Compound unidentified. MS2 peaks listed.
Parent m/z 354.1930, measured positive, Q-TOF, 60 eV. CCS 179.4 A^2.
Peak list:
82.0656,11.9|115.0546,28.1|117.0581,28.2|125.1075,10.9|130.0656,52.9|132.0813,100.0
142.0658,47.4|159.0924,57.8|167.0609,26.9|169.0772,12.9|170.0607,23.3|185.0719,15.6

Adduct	[M+H]+
Formula	C19H23N5O2
Smiles	C(Cc1c[nH]c2ccccc12)(NC(N)=O)C(=O)N1CCC(CC#N)CC1
